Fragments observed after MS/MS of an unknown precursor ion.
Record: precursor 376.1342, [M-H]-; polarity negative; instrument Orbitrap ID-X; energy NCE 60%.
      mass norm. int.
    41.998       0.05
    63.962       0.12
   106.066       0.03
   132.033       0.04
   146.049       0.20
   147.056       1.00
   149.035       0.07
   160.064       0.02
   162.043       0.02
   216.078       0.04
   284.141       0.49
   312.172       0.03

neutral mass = 377.1409
precursor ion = C18H22N3O4S-
fragments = 284.141 C16H18N3O2-; 147.056 C8H7N2O-; 146.049 C8H6N2O-
diagnostic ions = 41.998 = cyanate
formula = C18H23N3O4S
rdbe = 9
groups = amide; benzene ring; imidazole
smiles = Cn1c(=O)[nH]c2ccc(C(=O)N3CCS(=O)(=O)C4(CCCCC4)C3)cc21
name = 4-(3-methyl-2-oxo-2,3-dihydro-1H-1,3-benzodiazole-5-carbonyl)-1lambda6-thia-4-azaspiro[5.5]undecane-1,1-dione
